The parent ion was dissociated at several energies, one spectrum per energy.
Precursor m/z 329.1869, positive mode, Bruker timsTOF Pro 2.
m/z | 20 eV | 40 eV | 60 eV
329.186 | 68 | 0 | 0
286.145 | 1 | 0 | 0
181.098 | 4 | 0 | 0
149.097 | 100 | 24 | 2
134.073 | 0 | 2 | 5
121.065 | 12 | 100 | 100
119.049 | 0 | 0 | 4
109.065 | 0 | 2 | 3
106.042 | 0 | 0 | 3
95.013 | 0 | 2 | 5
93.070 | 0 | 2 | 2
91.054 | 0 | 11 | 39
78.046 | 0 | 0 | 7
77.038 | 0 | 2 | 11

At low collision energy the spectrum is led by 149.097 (C10H13O+); at high energy, 121.065 (C8H9O+) takes over.
1. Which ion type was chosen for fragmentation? [M+H]+
2. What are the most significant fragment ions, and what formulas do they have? 149.097 C10H13O+, 121.065 C8H9O+, 91.054 C7H7+, 77.038 C6H5+
3. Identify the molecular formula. C19H24N2O3
4. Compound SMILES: c1cc(OC)ccc1C(C)CN1CCN(C(=O)c2ccco2)CC1
